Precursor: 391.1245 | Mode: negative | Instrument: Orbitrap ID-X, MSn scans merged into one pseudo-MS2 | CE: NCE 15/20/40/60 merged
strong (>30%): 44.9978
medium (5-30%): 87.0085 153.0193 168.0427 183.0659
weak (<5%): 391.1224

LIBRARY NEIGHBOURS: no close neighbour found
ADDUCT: [M+HCOO]-
FORMULA: C15H22O9
NAME: 2-[(4-hydroxy-3,5-dimethoxyphenyl)methoxy]-6-(hydroxymethyl)oxane-3,4,5-triol
SMILES: COc1cc(COC2OC(CO)C(O)C(O)C2O)cc(OC)c1O
